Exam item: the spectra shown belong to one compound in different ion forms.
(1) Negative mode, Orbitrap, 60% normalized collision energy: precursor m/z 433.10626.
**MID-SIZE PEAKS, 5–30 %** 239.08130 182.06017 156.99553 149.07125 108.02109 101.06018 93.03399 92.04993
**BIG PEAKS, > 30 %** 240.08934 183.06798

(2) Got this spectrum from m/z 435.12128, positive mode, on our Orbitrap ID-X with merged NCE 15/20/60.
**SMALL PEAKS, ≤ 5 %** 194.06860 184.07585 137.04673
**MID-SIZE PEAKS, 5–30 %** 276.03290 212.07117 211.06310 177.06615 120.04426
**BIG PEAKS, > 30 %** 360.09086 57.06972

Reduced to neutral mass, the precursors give 434.1135 from 433.10626 as [M-H]-; 434.1140 from 435.12128 as [M+H]+.
Question: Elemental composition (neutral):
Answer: C20H22N2O7S
Question: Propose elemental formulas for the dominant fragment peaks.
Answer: from the [M-H]- precursor, 156.99553 C6H5O3S-, 149.07125 C8H9N2O-, 101.06018 C5H9O2-, 93.03399 C6H5O-, 92.04993 C6H6N-
Question: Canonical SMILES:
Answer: CC(C)(C)C(=O)Oc1ccc(S(=O)(=O)Nc2ccccc2C(=O)NCC(=O)O)cc1
Question: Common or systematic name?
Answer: Sivelestat
